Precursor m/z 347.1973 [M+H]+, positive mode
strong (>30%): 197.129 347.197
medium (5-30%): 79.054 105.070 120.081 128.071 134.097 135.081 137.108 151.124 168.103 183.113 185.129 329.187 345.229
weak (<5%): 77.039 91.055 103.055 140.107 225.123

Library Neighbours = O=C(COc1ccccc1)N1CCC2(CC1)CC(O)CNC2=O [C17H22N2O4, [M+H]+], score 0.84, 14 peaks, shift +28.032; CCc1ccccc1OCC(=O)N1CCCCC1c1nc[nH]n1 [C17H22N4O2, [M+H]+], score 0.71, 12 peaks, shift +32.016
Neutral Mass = 346.1893
Formula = C19H26N2O4
Fragments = 197.129 C10H17N2O2+; 185.129 C9H17N2O2+; 183.113 C9H15N2O2+; 137.108 C8H13N2+; 135.081 C9H11O+; 128.071 C6H10NO2+; 120.081 C8H10N+; 105.070 C8H9+
Rdbe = 8
Smiles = Cc1cc(C)cc(OCC(=O)N2CCC3(CC2)CC(O)CNC3=O)c1
Instrument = Bruker timsTOF Pro 2
Collision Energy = 20/40/60 eV combined
Ccs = 190.2
